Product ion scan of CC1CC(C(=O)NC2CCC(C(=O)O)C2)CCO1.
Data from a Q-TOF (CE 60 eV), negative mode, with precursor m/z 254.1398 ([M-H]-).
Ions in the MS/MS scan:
over 30%: 128.073 [C6H10NO2-]. 5 to 30%: 82.030 [C4H4NO-]; 178.122 [C11H16NO-].
CCS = 161.7
